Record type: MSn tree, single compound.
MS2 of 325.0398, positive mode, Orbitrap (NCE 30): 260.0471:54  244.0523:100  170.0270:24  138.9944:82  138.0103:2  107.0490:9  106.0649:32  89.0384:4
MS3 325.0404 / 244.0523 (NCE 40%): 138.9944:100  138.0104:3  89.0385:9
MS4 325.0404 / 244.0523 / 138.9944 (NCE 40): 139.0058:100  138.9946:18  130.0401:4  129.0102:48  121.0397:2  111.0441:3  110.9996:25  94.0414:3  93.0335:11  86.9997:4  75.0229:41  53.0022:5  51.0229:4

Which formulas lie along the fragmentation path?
C14H14ClN2O3S+, minus H3NO2S gives C14H11ClNO+, minus C7H7N gives C7H4ClO+
1. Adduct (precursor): [M+H]+
2. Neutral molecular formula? C14H13ClN2O3S
3. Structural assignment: c1cc(CNC(=O)c2ccccc2Cl)ccc1S(N)(=O)=O
